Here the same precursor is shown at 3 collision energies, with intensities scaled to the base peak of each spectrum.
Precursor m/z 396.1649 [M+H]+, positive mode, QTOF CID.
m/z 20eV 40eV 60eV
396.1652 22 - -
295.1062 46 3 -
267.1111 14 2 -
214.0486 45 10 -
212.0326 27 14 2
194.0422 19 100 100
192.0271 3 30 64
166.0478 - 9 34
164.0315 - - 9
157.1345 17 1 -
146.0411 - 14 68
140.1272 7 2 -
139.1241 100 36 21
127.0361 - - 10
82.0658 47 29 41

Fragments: 157.1345 C8H17N2O+; 139.1241 C8H15N2+; 82.0658 C5H8N+
Formula: C18H20F3N5O2
Smiles: CC(=O)N(C)C1CCN(C(=O)c2cn(-c3ccccc3C(F)(F)F)nn2)CC1
